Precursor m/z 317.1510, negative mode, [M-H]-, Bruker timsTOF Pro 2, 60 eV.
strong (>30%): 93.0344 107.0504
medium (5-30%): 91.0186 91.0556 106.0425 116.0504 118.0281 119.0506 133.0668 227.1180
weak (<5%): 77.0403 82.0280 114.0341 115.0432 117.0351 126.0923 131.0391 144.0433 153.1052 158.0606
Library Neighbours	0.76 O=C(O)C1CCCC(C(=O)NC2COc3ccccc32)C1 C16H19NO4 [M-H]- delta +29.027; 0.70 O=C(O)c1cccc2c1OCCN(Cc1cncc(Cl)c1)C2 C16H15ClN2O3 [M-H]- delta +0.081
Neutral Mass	318.1580
Formula	C17H22N2O4
Smiles	O=C(O)c1cccc2c1OCCN(CC(=O)N1CCCCC1)C2
